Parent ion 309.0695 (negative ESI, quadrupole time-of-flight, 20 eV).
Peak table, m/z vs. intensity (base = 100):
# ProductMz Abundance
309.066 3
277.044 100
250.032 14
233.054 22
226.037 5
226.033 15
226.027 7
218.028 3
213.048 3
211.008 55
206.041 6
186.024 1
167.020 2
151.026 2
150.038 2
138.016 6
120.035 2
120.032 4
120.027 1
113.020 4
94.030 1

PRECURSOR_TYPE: [M-H]-. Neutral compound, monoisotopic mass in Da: 310.0765. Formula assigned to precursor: C14H11F2N2O4-. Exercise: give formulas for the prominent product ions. 277.044 C13H7F2N2O3-; 250.032 C12H6F2NO3-; 233.054 C12H7F2N2O-; 226.033 C10H6F2NO3-; 211.008 C9H3F2NO3-. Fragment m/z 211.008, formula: C9H3F2NO3-. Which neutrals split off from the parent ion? CH4O (methanol) to 277.044. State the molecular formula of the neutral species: C14H12F2N2O4. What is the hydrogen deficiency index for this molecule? 9. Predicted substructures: ester; amide; methoxy; benzene ring; aryl fluoride. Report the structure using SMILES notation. o1nc(C)cc1C(=O)NC(C(=O)OC)c1cc(F)ccc1F.
